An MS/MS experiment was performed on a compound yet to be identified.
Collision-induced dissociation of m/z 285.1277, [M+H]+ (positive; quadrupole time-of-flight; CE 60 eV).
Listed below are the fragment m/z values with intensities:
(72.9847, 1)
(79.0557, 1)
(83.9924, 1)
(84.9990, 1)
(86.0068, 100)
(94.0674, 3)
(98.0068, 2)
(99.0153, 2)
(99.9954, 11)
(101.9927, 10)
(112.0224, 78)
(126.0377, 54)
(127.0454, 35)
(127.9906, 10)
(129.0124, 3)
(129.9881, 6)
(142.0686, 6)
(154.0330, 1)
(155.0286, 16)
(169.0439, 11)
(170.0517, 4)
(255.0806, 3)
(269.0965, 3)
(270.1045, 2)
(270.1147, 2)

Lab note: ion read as [M+H]+, so M = 285.1277 - 1.0073 = 284.1204 Da.
Formula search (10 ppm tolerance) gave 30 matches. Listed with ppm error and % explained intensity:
C13H20N2O3S +3.4 ppm, 87%
C11H17FN6S -5.4 ppm, 80%
C8H21ClN6OS +6.4 ppm, 43%
C7H21N6O2PS +7.0 ppm, 85%
C8H18F2N6OS -9.4 ppm, 78%
Rather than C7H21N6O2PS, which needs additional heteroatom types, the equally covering C13H20N2O3S is selected (+3.4 ppm, RDBE 5).
Can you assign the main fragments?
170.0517 C7H10N2OS+, loss of C6H11O2
169.0439 C7H9N2OS+, loss of C6H12O2
155.0286 C6H7N2OS+, loss of C7H14O2
142.0686 C7H12NS+, loss of C6H9NO3
127.0454 C6H9NS+, loss of C7H12NO3
126.0377 C6H8NS+, loss of C7H13NO3
86.0068 C3H4NS+, loss of C10H17NO3
Hence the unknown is CC(C)(C)c1ncc(C(=O)NC2CC(O)C(O)C2)s1, corresponding to C13H20N2O3S.
